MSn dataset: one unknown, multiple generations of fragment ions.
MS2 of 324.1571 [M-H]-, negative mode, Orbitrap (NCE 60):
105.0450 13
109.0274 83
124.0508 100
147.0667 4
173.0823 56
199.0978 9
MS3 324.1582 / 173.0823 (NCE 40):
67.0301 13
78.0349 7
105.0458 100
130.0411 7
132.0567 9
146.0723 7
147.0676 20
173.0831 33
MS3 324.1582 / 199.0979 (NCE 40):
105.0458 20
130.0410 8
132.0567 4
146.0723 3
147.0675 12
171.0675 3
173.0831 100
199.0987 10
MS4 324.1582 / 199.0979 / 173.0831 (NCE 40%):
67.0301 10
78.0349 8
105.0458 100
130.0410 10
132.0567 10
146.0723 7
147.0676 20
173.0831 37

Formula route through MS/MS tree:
C16H18N7O-, minus C7H9N3O gives C9H9N4-
C16H18N7O-, minus C5H7N3O gives C11H11N4-, minus C2H2 gives C9H9N4-
formula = C16H19N7O
smiles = COc1cc(N2CCN(c3ncnc4cc(C)[nH]c34)CC2)ncn1
